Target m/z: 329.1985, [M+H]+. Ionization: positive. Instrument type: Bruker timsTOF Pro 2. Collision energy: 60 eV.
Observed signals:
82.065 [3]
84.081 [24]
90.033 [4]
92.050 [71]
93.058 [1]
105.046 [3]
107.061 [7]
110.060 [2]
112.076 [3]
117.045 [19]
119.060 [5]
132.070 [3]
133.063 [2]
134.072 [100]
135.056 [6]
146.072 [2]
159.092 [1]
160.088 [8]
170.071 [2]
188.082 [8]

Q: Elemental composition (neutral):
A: C18H24N4O2
Q: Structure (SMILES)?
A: Cc1cccnc1-c1noc(C2CCCN(C(=O)C(C)(C)C)C2)n1
Q: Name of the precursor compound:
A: 2,2-dimethyl-1-{3-[3-(3-methylpyridin-2-yl)-1,2,4-oxadiazol-5-yl]piperidin-1-yl}propan-1-one
